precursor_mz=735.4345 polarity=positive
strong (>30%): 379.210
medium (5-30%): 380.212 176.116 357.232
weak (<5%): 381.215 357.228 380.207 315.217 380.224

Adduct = [2M+Na]+
Formula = C20H28N4O2
Rdbe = 9
Smiles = C(CCc1nc2ccccc2[nH]1)NC(=O)C1(NC(C)=O)CCC(C)CC1
Instrument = Bruker timsTOF Pro 2
Collision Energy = stepped 20/40/60 eV
Ccs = 271.0
